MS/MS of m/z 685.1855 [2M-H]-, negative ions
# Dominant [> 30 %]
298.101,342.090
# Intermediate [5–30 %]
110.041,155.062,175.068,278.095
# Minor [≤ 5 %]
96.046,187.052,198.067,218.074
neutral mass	343.0968
formula	C17H14FN3O4
precursor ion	C34H27F2N6O8-
fragments	175.068 C10H8FN2-, 155.062 C10H7N2-
smiles	Cc1c(C(=O)NCc2ccc(C(=O)O)o2)cnn1-c1ccccc1F
instrument	Bruker timsTOF Pro 2
collision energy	stepped 20/40/60 eV
ccs	250.1
